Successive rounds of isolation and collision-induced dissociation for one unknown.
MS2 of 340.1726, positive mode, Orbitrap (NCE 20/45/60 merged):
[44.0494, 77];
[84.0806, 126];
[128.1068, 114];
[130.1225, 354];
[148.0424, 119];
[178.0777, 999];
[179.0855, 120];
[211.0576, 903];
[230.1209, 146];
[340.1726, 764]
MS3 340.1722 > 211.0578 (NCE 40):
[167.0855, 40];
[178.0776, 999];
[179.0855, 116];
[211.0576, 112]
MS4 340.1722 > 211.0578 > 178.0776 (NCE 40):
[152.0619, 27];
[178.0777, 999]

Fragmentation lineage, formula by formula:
C21H26NOS+ -(C7H15NO)-> C14H11S+ -(HS)-> C14H10+
1. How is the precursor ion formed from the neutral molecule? [M+H]+
2. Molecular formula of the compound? C21H25NOS
3. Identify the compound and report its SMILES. CN1CCCC(OC2c3ccccc3CSc3ccccc32)CC1
